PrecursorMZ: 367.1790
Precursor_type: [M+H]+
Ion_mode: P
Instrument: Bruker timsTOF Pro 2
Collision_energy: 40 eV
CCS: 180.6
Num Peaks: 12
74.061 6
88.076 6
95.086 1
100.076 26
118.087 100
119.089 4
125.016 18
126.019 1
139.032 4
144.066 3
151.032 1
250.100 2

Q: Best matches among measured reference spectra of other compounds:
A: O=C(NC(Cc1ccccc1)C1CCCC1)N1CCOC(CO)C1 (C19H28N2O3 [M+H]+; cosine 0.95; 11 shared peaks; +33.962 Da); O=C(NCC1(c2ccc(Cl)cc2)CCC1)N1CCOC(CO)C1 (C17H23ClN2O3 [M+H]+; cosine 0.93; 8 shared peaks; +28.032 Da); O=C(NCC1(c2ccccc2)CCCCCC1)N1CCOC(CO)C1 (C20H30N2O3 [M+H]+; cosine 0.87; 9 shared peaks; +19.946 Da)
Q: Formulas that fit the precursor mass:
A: C16H28ClFN2O4 (-1.2 ppm), C19H27ClN2O3 (+1.9 ppm), C14H27ClF4N2O2 (+5.5 ppm), C19H30Cl2F2 (+6.7 ppm), C15H23FN8S (-9.1 ppm); 66 CHNOPSFCl formulas within 10 ppm
Q: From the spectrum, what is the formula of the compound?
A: C19H27ClN2O3
Q: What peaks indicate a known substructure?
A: 125.016 = chlorobenzyl; 100.076 = methylene-morpholinium
Q: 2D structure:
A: O=C(NCC1(c2cccc(Cl)c2)CCCCC1)N1CCOC(CO)C1
